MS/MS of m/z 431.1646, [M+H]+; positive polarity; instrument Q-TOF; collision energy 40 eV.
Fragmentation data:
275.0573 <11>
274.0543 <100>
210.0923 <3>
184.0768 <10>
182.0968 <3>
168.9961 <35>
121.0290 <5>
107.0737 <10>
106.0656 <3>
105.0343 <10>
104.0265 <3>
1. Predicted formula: C22H26N2O5S
2. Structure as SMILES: CCOC(=O)C1CCN(C(=O)c2cccc(S(=O)(=O)N(C)c3ccccc3)c2)CC1
3. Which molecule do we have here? ethyl 1-{3-[methyl(phenyl)sulfamoyl]benzoyl}piperidine-4-carboxylate
